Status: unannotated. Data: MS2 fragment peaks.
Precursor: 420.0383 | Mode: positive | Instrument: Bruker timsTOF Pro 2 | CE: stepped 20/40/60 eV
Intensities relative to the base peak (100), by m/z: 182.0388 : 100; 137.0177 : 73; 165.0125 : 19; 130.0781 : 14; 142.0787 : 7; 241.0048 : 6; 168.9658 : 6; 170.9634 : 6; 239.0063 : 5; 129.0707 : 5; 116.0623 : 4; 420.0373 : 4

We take [M+H]+, so the intact neutral weighs 420.0383 - 1.0073 = 419.0310 Da.
The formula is C18H18BrN3O2S (+1.7 ppm, RDBE 11).
Main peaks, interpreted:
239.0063 C11H12BrO+, loss of C7H7N3OS
182.0388 C7H8N3OS+, loss of C11H11BrO
168.9658 C7H6Br+, loss of C11H13N3O2S
165.0125 C7H5N2OS+, loss of C11H14BrNO
142.0787 C11H10+, loss of C7H9BrN3O2S
137.0177 C6H5N2S+, loss of C12H14BrNO2
130.0781 C10H10+, loss of C8H9BrN3O2S
129.0707 C10H9+, loss of C8H10BrN3O2S
Pieces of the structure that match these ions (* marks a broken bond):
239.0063 *C1(c2cccc(Br)c2)CCOCC1
182.0388 *NC(=O)Cc1cn2ccsc2n1
165.0125 *C(=O)Cc1cn2ccsc2n1
137.0177 *Cc1cn2ccsc2n1
Spectrum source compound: O=C(Cc1cn2ccsc2n1)NC1(c2cccc(Br)c2)CCOCC1, C18H18BrN3O2S.
